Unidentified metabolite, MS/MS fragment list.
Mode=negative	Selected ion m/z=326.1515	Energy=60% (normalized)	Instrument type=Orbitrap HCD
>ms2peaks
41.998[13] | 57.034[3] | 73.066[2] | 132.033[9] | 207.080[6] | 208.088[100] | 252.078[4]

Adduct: [M-H]-
Neutral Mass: 327.1583
Precursor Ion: C18H20N3O3-
Fragments: 208.088 C13H10N3-, 132.033 C7H4N2O-, 41.998 CNO-
Formula: C18H21N3O3
Smiles: CC(C)(C)OC(=O)Nc1ccccc1NC(=O)c1ccc(N)cc1
